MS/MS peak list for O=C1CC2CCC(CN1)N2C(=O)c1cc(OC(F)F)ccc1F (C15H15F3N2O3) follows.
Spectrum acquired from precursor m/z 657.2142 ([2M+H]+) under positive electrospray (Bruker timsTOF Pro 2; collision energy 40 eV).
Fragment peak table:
s (> 30 %): [287.1005 [C13H14F3N2O2+] 329.1111 [C15H16F3N2O3+]]
m (5–30 %): [311.1007 [C15H14F3N2O2+]]
w (≤ 5 %): [80.0486 [C5H6N+] 123.0908 [C7H11N2+] 262.1043]
CCS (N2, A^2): 241.3
